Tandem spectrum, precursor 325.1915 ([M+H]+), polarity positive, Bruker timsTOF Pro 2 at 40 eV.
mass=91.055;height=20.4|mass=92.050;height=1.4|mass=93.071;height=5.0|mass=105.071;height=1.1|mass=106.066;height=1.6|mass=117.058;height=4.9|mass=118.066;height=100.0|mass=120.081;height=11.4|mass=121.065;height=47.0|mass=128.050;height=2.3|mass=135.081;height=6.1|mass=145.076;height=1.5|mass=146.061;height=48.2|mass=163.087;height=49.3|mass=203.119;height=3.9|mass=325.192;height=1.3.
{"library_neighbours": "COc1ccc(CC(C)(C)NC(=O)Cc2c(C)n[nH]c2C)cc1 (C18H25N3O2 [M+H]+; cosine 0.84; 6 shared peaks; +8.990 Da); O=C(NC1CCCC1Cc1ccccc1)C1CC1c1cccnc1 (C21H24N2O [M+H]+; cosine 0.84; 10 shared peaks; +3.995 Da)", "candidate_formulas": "C12H26ClFN6O (+0.5 ppm), C20H24N2O2 (+1.4 ppm), C12H29ClN6S (-6.4 ppm); 27 CHNOPSFCl formulas within 10 ppm", "formula": "C20H24N2O2", "fragments": "163.087 C9H11N2O+, 146.061 C9H8NO+, 118.066 C8H8N+", "diagnostic_ions": "91.055 = benzyl/tropylium", "smiles": "COc1ccccc1CC(C)(C)NC(=O)C1CC1c1cccnc1"}
